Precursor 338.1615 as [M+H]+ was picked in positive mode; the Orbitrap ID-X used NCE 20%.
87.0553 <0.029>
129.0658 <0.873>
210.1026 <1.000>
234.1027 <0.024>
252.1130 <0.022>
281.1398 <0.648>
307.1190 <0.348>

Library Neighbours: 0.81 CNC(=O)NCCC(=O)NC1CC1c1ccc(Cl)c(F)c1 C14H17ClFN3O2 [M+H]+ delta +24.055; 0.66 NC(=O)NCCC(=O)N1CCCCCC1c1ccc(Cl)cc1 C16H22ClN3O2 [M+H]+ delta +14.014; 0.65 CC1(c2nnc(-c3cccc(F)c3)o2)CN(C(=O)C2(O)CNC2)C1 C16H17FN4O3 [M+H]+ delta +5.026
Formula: C18H19N5O2
Groups: amide, urea, benzene ring, pyrazole
Name: N-[4-(1H-indazol-1-yl)phenyl]-3-[(methylcarbamoyl)amino]propanamide
Smiles: CNC(=O)NCCC(=O)Nc1ccc(-n2ncc3ccccc32)cc1
